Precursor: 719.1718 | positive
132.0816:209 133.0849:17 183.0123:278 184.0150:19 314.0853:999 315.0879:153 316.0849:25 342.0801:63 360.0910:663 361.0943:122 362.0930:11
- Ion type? [2M+H]+
- Formula: C18H17NO5S
- Precursor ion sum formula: C36H35N2O10S2+
- Substructure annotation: carboxylic acid; amide; sulfone; benzene ring
- Deduced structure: CS(=O)(=O)c1cccc(C(=O)N2Cc3ccccc3CC2C(=O)O)c1
- Instrument: Bruker timsTOF Pro 2
- CE: 40 eV
- CCS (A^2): 255.4
